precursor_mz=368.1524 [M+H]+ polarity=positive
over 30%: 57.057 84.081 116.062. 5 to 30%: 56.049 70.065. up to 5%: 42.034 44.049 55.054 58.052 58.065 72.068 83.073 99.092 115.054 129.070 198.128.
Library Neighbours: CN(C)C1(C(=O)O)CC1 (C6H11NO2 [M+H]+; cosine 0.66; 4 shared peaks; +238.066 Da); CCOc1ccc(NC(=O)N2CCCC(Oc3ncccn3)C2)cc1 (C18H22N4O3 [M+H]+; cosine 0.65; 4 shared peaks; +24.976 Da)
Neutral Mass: 367.1451
Candidate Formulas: C21H22ClN3O (0.0 ppm), C19H18FN5O2 (+1.8 ppm), C17H23FN3O3P (-2.7 ppm); 37 CHNOPSFCl formulas within 5 ppm
Formula: C21H22ClN3O
Groups: primary amine; tertiary amine; nitrile; benzene ring; piperidine; aryl chloride
Smiles: N#Cc1ccc(OC2c3ccccc3CC2N2CCCC(N)C2)c(Cl)c1
Instrument: Orbitrap ID-X
Collision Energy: NCE 60%
